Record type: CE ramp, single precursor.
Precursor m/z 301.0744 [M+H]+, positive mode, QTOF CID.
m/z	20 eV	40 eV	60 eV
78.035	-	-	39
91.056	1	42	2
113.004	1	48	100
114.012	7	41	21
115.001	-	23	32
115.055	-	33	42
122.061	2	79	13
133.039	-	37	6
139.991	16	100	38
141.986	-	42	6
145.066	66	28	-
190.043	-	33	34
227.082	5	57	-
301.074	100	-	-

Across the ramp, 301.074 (C16H14ClN2O2+) is the base peak at the low end and 113.004 (C8HO+) at the high end.
{"formula": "C16H13ClN2O2", "smiles": "C#CCOc1cccc(CNC(=O)c2ccncc2Cl)c1"}
